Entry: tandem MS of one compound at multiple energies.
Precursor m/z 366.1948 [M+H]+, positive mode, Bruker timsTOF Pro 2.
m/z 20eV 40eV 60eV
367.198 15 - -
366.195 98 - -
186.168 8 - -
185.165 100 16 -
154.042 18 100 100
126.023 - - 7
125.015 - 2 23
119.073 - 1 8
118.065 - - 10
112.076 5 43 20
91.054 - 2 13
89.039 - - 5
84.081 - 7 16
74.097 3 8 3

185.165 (C10H21N2O+) dominates at low energy and 154.042 (C8H9ClN+) at high energy.
Formula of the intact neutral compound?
C19H28ClN3O2
Can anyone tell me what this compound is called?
1-{2-[(4-chloro-2-methylphenyl)amino]acetyl}-N-methyl-N-(propan-2-yl)piperidine-4-carboxamide
Structure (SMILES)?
Cc1cc(Cl)ccc1NCC(=O)N1CCC(C(=O)N(C)C(C)C)CC1
